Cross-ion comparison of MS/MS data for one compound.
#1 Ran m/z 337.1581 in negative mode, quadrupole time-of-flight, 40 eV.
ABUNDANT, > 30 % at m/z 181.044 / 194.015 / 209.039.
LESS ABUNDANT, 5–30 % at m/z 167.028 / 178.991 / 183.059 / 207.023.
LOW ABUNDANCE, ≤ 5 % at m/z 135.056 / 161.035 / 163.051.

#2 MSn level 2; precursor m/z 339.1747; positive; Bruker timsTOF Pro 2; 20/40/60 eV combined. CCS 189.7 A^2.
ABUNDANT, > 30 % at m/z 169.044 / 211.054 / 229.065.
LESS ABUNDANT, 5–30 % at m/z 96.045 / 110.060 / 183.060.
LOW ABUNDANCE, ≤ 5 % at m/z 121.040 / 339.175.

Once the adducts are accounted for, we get 338.1654 from 337.1581 as [M-H]-, 338.1674 from 339.1747 as [M+H]+.
Give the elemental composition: C17H26N2O3S. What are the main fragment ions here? from the [M-H]- precursor, 209.039 C9H9N2O2S-; 194.015 C8H6N2O2S-; 183.059 C8H11N2OS-; 181.044 C8H9N2OS-; 167.028 C7H7N2OS-. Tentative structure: CSc1nc(C)c(CCC(=O)OC2CCCCCCC2)c(=O)[nH]1.
